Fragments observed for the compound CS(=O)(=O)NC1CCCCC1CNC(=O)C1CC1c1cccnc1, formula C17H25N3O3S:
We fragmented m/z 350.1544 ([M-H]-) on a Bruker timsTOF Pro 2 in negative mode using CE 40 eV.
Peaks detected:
<pre>
350.1547:22 [C17H24N3O3S-];
272.1775:100 [C16H22N3O-];
205.1020:25;
161.0710:3 [C9H9N2O-];
153.1032:6 [C8H13N2O-];
123.0925:3 [C7H11N2-];
118.0664:35 [C8H8N-];
116.0512:3 [C8H6N-];
93.9971:67 [CH4NO2S-];
78.9863:4 [CH3O2S-];
78.9734:12 [HNO2S-]
</pre>
